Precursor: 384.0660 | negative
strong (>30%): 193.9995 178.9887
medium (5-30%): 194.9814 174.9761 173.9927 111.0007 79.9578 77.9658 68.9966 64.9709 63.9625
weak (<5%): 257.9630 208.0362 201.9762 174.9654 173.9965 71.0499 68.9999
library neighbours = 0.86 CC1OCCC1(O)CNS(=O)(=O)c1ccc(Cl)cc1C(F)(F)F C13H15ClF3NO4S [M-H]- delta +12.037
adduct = [M-H]-
neutral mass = 385.0726
formula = C15H19ClF3NO3S
fragments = 257.9630 C7H4ClF3NO2S-; 178.9887 C7H3ClF3-; 111.0007 C6H4Cl-; 79.9578 O3S-; 77.9658 NO2S-; 68.9966 CF3-; 64.9709 HO2S-; 63.9625 O2S-
smiles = CC(C)C(O)C1(CNS(=O)(=O)c2ccc(Cl)cc2C(F)(F)F)CC1
name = 4-chloro-N-{[1-(1-hydroxy-2-methylpropyl)cyclopropyl]methyl}-2-(trifluoromethyl)benzene-1-sulfonamide
instrument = Bruker timsTOF Pro 2
collision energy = 60 eV
ccs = 178.5
